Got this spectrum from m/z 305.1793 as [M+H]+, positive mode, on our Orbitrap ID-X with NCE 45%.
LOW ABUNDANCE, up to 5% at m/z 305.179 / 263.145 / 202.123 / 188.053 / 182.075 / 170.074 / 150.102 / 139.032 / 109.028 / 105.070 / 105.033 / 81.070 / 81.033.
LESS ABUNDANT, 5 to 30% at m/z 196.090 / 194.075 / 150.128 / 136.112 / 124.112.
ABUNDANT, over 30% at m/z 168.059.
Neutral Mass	304.1722
Precursor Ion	C16H25N4S+
Fragments	196.090 C9H14N3S+, 168.059 C7H10N3S+, 124.112 C8H14N+
Formula	C16H24N4S
Rdbe	7
Groups	tertiary amine; aniline nitrogen; thioether; pyrrolidine; pyrimidine
Smiles	CSc1nc(C)cc(N2CC(N3CC4CCCC4C3)C2)n1
Name	4-methyl-2-(methylsulfanyl)-6-(3-{octahydrocyclopenta[c]pyrrol-2-yl}azetidin-1-yl)pyrimidine
